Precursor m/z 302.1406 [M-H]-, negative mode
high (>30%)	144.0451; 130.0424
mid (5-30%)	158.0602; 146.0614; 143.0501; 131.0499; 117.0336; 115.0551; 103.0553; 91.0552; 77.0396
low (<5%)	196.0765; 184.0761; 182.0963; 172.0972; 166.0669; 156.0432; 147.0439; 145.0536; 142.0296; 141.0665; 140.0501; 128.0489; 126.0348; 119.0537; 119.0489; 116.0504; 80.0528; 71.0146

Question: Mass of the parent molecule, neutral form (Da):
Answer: 303.1471
Question: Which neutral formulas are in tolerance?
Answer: C12H24F3NO2S (-0.4 ppm), C14H22FNO5 (-1.1 ppm), C17H21NO4 (+2.7 ppm), C7H20ClF2N9 (-6.4 ppm), C8H20F3N7S (+8.5 ppm); 23 CHNOPSFCl formulas within 10 ppm
Question: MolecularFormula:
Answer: C17H21NO4
Question: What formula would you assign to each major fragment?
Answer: 146.0614 C9H8NO-; 144.0451 C9H6NO-; 131.0499 C9H7O-; 130.0424 C9H6O-; 77.0396 C6H5-
Question: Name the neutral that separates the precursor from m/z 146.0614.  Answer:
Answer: C8H12O3
Question: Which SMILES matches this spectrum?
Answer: O=C(O)CCN(CC1CCCO1)C(=O)C1Cc2ccccc21
Question: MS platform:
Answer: Bruker timsTOF Pro 2
Question: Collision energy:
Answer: 60 eV
Question: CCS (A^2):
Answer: 178.9
